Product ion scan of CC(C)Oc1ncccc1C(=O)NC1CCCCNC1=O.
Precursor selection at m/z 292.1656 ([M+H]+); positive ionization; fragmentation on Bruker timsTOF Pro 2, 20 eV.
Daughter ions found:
84.0809	33	C5H10N+
122.0237	15	C6H4NO2+
129.1025	15	C6H13N2O+
139.0504	5	C6H7N2O2+
164.0710	24	C9H10NO2+
181.0972	4	C9H13N2O2+
232.1085	17	C12H14N3O2+
250.1192	100	C12H16N3O3+
274.1556	4	C15H20N3O2+
292.1652	13	C15H22N3O3+
Collision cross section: 167.4
